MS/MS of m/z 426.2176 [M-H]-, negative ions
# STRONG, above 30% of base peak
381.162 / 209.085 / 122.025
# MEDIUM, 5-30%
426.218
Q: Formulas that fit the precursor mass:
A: C21H40Cl2FNS (+1.5 ppm), C19H39ClFN3S2 (-2.2 ppm), C27H29N3O2 (-2.6 ppm), C25H28F3N3 (+3.1 ppm), C20H29N9S (-4.2 ppm); 45 CHNOPSFCl formulas within 5 ppm
Q: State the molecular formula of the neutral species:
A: C27H29N3O2
Q: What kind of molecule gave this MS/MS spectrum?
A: Benzene and substituted derivatives / Anilides
Q: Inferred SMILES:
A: Cc1ccccc1C(=O)Nc1ccc(C(=O)N2CCCC(N(C)C)c3ccccc32)cc1
Q: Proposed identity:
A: Mozavaptan
Q: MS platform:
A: Orbitrap ID-X
Q: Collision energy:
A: NCE 45
